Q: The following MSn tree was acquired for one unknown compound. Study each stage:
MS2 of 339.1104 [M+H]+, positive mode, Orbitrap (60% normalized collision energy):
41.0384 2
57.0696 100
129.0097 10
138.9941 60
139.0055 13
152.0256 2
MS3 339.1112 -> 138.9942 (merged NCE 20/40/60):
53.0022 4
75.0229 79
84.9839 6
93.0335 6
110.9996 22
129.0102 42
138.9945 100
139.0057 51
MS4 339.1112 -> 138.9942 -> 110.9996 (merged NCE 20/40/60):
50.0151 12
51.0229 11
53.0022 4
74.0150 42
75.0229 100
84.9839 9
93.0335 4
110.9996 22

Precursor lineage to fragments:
C16H20ClN2O4+ -(C9H16N2O3)-> C7H4ClO+ -(CO)-> C6H4Cl+
Elemental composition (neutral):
C16H19ClN2O4
Proposed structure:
COC(=O)C1=NN(C(=O)c2cccc(Cl)c2)C(O)(C(C)(C)C)C1
